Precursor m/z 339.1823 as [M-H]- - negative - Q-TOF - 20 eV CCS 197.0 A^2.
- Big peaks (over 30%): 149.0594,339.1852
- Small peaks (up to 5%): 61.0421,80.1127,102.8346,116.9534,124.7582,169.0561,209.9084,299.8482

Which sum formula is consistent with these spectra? C19H24N4O2. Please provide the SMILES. CC(C)c1nc(C#N)c(NCC(c2ccccc2)N2CCOCC2)o1.
